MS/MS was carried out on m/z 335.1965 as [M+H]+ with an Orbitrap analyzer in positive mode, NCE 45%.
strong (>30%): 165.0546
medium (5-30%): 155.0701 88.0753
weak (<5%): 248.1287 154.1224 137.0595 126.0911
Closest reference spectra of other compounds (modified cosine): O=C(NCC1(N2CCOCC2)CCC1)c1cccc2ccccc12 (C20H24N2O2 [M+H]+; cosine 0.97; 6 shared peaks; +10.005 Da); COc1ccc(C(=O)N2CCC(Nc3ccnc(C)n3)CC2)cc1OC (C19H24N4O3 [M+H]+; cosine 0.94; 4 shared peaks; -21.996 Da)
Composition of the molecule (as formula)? C18H26N2O4
Fragmentation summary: 248.1287 C14H18NO3+; 165.0546 C9H9O3+; 154.1224 C9H16NO+; 137.0595 C8H9O2+; 88.0753 C4H10NO+
Neutral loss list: C4H9NO (morpholine) to 248.1287
Proposed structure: COc1cc(OC)cc(C(=O)NCC2(N3CCOCC3)CCC2)c1
